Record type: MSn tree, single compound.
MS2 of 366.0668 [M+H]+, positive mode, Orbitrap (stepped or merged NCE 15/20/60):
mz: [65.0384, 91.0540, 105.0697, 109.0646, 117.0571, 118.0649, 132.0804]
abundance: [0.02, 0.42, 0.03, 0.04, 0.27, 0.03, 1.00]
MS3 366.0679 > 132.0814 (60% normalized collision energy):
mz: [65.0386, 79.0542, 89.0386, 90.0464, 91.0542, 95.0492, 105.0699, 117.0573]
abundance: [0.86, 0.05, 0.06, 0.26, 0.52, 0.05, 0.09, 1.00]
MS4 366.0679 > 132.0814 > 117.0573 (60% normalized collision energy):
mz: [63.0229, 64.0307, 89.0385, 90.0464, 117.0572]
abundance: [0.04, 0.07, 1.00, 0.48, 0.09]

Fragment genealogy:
C16H17ClN3O3S+ -(C7H7ClN2O3S)-> C9H10N+ -(CH3)-> C8H7N+
{"formula": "C16H16ClN3O3S", "name": "Indapamide", "smiles": "CC1Cc2ccccc2N1NC(=O)c1ccc(Cl)c(S(N)(=O)=O)c1"}
